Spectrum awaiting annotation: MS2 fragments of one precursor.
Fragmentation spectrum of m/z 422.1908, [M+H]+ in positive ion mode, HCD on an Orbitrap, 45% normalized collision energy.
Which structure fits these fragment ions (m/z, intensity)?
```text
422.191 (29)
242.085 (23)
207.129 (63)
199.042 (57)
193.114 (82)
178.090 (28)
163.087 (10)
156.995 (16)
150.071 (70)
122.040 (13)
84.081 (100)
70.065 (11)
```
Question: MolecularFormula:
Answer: C21H28FN3O3S
Question: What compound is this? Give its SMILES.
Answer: CCCOc1ccc(S(=O)(=O)NCCN2CCN(c3ccc(F)cc3)CC2)cc1
